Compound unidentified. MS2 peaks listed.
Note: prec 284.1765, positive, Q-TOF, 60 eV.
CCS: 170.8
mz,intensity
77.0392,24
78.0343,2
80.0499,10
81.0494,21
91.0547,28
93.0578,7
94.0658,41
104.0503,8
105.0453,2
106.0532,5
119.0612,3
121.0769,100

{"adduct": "[M+H]+", "neutral_mass": "283.1685", "precursor_ion": "C17H22N3O+", "fragments": "121.0769 C7H9N2+, 94.0658 C6H8N+, 91.0547 C7H7+, 80.0499 C5H6N+, 77.0392 C6H5+", "diagnostic_ions": "91.0547 = benzyl/tropylium; 77.0392 = phenyl", "formula": "C17H21N3O", "rdbe": "9", "groups": "amide; benzene ring; pyrazole", "smiles": "CCC(C(=O)NC1CCc2cn[nH]c2C1)c1ccccc1"}
